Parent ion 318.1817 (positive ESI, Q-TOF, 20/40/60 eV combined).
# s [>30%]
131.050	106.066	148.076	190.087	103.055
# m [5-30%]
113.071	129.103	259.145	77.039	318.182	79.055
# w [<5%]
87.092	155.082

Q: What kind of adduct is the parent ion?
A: [M+H]+
Q: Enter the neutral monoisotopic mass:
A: 317.1739
Q: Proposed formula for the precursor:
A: C17H24N3O3+
Q: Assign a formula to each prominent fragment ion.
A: 190.087 C11H12NO2+; 148.076 C9H10NO+; 131.050 C9H7O+; 106.066 C7H8N+; 103.055 C8H7+
Q: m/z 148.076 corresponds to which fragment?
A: C9H10NO+
Q: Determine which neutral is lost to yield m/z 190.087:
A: C6H12N2O
Q: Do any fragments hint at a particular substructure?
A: 77.039 = phenyl
Q: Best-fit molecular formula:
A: C17H23N3O3
Q: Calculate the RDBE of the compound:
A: 8
Q: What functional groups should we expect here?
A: amide, benzene ring, piperazine
Q: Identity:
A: N-[3-(4-acetylpiperazin-1-yl)-3-oxo-1-phenylpropyl]acetamide
Q: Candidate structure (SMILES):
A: CC(=O)NC(CC(=O)N1CCN(C(C)=O)CC1)c1ccccc1
